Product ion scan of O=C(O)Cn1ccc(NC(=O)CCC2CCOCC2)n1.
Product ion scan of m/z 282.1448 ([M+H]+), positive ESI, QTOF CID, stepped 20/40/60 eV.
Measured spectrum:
strong (>30%): 142.062 96.056
medium (5-30%): 95.086 282.145 123.081
weak (<5%): 122.035 264.135 77.039 93.070 79.055 97.064 141.092 81.071 105.070 67.055
